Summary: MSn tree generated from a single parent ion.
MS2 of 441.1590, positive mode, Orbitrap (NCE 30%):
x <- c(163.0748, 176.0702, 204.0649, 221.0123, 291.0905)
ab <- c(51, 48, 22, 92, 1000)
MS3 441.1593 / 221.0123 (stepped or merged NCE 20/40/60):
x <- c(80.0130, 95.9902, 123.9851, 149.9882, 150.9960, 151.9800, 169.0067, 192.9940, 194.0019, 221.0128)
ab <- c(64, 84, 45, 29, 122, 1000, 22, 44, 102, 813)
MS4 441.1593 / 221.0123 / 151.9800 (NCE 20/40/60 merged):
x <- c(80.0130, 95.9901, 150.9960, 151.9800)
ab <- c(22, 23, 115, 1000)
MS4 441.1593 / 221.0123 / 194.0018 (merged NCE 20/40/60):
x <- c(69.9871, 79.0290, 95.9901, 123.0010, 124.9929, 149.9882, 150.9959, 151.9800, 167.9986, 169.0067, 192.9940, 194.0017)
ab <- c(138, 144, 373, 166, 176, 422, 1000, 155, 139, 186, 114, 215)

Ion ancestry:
C22H25N4O4S+, minus C14H20O2 gives C8H5N4O2S+, minus CHN gives C7H4N3O2S+
{"adduct": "[M+H]+", "formula": "C22H24N4O4S", "smiles": "CCOc1ccc(C(=O)Cn2nc3n(CCC(C)C)c(=O)c4sccc4n3c2=O)cc1"}
